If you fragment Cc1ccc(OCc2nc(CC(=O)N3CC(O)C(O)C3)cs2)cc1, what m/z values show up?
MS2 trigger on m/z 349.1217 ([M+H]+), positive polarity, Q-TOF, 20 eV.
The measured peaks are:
<pre>
102.0554=0.05 (C4H8NO2+)
104.0710=0.04 (C4H10NO2+)
140.0174=0.07 (C6H6NOS+)
218.0640=0.03 (C12H12NOS+)
241.0650=0.38 (C10H13N2O3S+)
242.0725=0.73 (C10H14N2O3S+)
246.0591=0.03 (C13H12NO2S+)
264.0694=0.02
349.1224=1.00 (C17H21N2O4S+)
</pre>
CCS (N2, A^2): 189.4
